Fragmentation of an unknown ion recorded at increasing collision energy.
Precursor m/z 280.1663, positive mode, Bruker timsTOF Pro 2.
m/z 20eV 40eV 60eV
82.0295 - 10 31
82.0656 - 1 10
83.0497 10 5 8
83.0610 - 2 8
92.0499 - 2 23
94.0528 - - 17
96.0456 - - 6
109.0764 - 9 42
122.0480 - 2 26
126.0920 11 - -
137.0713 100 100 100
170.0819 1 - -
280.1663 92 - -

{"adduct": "[M+H]+", "fragments": "137.0713 C7H9N2O+, 126.0920 C7H12NO+, 122.0480 C6H6N2O+, 109.0764 C6H9N2+, 94.0528 C5H6N2+, 92.0499 C6H6N+, 82.0295 C4H4NO+", "formula": "C14H21N3O3", "smiles": "C1CN(C(=O)c2cn(C)nc2CC)CC2(CCOC2)O1"}
